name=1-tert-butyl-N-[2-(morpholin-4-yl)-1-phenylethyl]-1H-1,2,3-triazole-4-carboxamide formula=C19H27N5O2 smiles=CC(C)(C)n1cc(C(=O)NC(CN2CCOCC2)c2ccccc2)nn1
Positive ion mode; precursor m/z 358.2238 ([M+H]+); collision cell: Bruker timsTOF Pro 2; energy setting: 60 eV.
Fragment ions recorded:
idx	mz	RelativeIntensity	annotation
1	77.039	28	C6H5+
2	91.055	96	C7H7+
3	96.020	46	C3H2N3O+
4	103.055	92	C8H7+
5	105.071	89	C8H9+
6	115.055	91	C9H7+
7	117.058	28	C8H7N+
8	117.070	34	C9H9+
9	118.066	36	C8H8N+
10	120.082	100	C8H10N+
11	128.063	30	C10H8+
12	129.070	31	C10H9+
13	130.066	54	C9H8N+
14	142.066	23	C10H8N+
15	144.082	38	C10H10N+
16	190.124	85	C12H16NO+
Ion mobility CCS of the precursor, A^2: 196.1
